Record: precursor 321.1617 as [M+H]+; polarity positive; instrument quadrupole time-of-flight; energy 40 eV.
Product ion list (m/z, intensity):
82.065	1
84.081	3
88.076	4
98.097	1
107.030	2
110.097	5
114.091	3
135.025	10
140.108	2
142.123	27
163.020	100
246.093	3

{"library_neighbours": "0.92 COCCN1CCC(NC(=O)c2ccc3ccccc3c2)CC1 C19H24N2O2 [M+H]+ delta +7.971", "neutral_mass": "320.1536", "formula": "C17H21FN2O3", "precursor_ion": "C17H22FN2O3+", "smiles": "COCCN1CCC(NC(=O)c2ccc(F)c3occc23)CC1"}
